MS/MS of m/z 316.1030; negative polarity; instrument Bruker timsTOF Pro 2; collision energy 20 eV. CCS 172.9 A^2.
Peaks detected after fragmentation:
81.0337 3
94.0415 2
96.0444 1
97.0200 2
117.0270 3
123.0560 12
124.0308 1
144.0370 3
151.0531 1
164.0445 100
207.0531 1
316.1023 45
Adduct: [M-H]-
Formula: C12H14F3N5O2
Smiles: Cc1noc(C)c1CNC(=O)Nc1cnn(CC(F)(F)F)c1
Name: 3-[(3,5-dimethyl-1,2-oxazol-4-yl)methyl]-1-[1-(2,2,2-trifluoroethyl)-1H-pyrazol-4-yl]urea
